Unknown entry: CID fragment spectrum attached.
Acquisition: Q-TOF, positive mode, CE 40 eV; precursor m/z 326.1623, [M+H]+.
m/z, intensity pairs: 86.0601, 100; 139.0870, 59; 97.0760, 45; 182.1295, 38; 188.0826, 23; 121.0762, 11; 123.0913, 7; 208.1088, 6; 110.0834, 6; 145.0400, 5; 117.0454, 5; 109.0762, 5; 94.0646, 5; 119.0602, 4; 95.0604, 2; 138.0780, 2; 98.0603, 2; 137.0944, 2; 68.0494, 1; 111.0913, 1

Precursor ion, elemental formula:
C17H20N5O2+
Label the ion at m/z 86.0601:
C4H8NO+
Neutral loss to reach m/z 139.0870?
C10H9N3O
Molecular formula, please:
C17H19N5O2
What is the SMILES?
Cc1n[nH]c(C)c1C1COCCN1C(=O)Nc1ccc(C#N)cc1
